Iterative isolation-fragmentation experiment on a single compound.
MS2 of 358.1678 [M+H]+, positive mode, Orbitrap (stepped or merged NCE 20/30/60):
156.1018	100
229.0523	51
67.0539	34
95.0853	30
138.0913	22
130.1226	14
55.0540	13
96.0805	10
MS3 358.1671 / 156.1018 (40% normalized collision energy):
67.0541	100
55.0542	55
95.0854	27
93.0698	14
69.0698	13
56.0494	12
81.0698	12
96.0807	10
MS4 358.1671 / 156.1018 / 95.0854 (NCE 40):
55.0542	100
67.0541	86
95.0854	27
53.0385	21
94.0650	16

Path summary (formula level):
C18H21FN5O2+, minus C10H7FN4 gives C8H14NO2+, minus CH3NO2 gives C7H11+
1. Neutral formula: C18H20FN5O2
2. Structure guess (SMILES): N#Cc1c(F)cccc1-n1ccc(NC(=O)N2CCC(CCO)CC2)n1
